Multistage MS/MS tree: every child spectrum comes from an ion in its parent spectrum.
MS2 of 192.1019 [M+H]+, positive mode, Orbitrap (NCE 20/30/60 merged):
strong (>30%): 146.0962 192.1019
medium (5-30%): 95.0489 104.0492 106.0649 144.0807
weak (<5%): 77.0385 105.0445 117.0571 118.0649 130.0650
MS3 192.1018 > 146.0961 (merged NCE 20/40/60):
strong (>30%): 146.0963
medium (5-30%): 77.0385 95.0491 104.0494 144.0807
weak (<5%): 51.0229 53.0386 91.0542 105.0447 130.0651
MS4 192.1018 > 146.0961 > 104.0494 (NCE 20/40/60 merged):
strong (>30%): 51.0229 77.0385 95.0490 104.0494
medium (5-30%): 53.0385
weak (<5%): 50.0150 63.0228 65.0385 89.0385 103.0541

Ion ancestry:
C11H14NO2+ -(CH2O2)-> C10H12N+ -(C3H6)-> C7H6N+
Which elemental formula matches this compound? C11H13NO2. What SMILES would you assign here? O=C(O)C1CCCN1c1ccccc1.
